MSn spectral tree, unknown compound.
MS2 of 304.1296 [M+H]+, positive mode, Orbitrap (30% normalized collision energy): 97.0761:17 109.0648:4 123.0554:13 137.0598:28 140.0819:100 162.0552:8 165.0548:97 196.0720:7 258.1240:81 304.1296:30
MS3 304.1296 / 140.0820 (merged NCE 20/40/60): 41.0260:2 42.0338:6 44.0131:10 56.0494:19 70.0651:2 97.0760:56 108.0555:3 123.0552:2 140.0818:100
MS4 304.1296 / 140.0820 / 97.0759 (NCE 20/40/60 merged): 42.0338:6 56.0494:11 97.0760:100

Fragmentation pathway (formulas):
C15H18N3O4+, minus C9H8O3 gives C6H10N3O+, minus CHNO gives C5H9N2+
Q: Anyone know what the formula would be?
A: C15H17N3O4
Q: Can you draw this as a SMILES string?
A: COc1ccc(C(NC(=O)c2cc(C)nn2C)C(=O)O)cc1
